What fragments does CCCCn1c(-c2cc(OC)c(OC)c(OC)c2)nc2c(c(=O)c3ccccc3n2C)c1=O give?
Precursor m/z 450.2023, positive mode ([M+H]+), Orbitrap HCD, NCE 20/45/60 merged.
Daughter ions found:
mz_values: [201.0657, 303.1005, 304.1082, 305.1160, 332.1028, 333.1106, 336.0977, 348.0977, 350.1132, 360.0972, 361.1053, 364.0924, 378.1083, 394.1396, 450.2020]
intensity_values: [4, 2, 13, 8, 3, 31, 4, 7, 4, 8, 3, 25, 13, 61, 100]
annotation: [null, null, null, null, "C19H14N3O3+", null, null, "C19H14N3O4+", "C19H16N3O4+", "C20H14N3O4+", null, null, "C20H16N3O5+", "C21H20N3O5+", "C25H28N3O5+"]
